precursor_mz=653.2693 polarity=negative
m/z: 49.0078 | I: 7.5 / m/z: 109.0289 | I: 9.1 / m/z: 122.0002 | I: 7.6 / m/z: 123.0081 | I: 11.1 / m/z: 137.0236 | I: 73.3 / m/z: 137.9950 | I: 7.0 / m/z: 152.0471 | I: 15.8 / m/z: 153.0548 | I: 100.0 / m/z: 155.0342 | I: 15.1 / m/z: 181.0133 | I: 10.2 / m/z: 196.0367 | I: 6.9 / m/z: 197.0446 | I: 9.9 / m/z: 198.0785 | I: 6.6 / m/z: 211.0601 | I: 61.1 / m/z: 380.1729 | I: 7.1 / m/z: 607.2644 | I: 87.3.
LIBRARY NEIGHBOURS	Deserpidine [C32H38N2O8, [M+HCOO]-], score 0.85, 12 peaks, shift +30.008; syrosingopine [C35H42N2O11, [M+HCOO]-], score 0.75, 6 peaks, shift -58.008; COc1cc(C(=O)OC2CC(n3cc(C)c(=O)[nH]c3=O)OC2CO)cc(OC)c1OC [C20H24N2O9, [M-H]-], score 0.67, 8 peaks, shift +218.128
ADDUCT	[M+HCOO]-
FORMULA	C33H40N2O9
FRAGMENTS	607.2644 C33H39N2O9-, 211.0601 C10H11O5-, 153.0548 C8H9O3-
RDBE	15
CLASS	Alkaloids and derivatives > Yohimbine alkaloids
NAME	reserpine
SMILES	COC(=O)C1C2CC3c4[nH]c5cc(OC)ccc5c4CCN3CC2CC(OC(=O)c2cc(OC)c(OC)c(OC)c2)C1OC
MAIN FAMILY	Apocynaceae
INSTRUMENT	Orbitrap ID-X
COLLISION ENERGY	stepped or merged NCE 15/20/60
